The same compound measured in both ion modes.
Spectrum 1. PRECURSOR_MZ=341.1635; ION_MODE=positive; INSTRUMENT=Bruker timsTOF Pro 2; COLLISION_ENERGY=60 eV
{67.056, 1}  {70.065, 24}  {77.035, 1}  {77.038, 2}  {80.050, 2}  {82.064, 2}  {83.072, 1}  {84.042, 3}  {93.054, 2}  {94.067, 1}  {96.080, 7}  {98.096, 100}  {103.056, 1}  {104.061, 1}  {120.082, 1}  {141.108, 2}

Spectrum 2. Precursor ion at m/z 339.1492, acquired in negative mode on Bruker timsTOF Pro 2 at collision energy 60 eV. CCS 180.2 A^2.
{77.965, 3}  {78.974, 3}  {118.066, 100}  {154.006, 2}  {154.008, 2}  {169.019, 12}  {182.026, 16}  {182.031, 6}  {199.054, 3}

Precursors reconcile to 340.1562 from 341.1635 as [M+H]+, 340.1565 from 339.1492 as [M-H]-.
What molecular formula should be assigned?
C15H24N4O3S
Top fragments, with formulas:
from the [M-H]- precursor, 118.066 C8H8N-
Any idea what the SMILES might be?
CN1CCCC(NC(=O)NCCc2ccc(S(N)(=O)=O)cc2)C1
